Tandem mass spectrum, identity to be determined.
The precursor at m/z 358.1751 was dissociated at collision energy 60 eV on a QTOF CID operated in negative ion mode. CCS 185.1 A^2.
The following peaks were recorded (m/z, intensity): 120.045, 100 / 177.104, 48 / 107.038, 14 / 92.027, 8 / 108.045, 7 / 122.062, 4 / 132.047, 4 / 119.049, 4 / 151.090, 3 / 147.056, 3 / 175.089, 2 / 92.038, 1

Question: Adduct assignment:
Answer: [M-H]-
Question: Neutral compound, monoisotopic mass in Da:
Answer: 359.1821
Question: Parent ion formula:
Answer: C17H23F3N3O2-
Question: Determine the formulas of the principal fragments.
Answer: 120.045 C7H6NO-; 119.049 C8H7O-; 108.045 C6H6NO-; 107.038 C6H5NO-
Question: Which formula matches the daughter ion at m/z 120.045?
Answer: C7H6NO-
Question: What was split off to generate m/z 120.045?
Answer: C10H17F3N2O
Question: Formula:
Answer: C17H24F3N3O2
Question: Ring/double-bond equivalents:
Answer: 6
Question: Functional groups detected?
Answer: phenol; aniline nitrogen; urea; benzene ring; piperazine; trifluoromethyl
Question: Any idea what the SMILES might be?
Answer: c1(N2CCN(C(=O)NC(C(C)CC)C(F)(F)F)CC2)cccc(O)c1
